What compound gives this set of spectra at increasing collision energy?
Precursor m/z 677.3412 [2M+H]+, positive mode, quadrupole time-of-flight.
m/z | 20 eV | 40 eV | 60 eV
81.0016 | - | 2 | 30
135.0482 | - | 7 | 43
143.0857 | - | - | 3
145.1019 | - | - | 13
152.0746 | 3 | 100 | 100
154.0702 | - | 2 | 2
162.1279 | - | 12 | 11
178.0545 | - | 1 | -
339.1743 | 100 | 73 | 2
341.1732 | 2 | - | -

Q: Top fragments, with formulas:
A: 162.1279 C11H16N+, 152.0746 C5H14NO2S+, 145.1019 C11H13+, 135.0482 C5H11O2S+, 81.0016 CH5O2S+
Q: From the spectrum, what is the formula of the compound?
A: C17H26N2O3S
Q: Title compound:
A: 3-(4-methanesulfonylbutan-2-yl)-1-[(2-methyl-2,3-dihydro-1H-inden-2-yl)methyl]urea
Q: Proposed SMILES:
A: CC(CCS(C)(=O)=O)NC(=O)NCC1(C)Cc2ccccc2C1
